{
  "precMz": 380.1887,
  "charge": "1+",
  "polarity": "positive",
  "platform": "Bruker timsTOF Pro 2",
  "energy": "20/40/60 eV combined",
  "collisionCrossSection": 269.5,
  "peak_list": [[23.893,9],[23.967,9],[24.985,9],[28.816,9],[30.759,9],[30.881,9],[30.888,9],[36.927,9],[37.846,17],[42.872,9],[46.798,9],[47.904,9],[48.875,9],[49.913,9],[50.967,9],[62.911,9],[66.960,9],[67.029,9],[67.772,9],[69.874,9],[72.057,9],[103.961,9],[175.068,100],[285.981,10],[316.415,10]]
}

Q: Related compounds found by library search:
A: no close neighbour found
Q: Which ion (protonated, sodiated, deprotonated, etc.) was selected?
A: [M+H]+
Q: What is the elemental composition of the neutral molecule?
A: C21H22FN5O
Q: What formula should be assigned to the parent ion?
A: C21H23FN5O+
Q: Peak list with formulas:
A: 175.068 C10H8FN2+; 67.029 C3H3N2+
Q: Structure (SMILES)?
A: O=C(c1ccccn1)N1CCCN(Cc2ccn(-c3cccc(F)c3)n2)CC1
Q: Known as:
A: 1-{[1-(3-fluorophenyl)-1H-pyrazol-3-yl]methyl}-4-(pyridine-2-carbonyl)-1,4-diazepane
